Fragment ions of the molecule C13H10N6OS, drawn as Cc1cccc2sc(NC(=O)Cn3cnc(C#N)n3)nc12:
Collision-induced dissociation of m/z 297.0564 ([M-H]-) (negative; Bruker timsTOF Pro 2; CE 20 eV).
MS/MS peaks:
abundant: 133.0156, 163.0336, 297.0568. less abundant: 93.0214. low abundance: 254.0508.
Collision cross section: 167.7
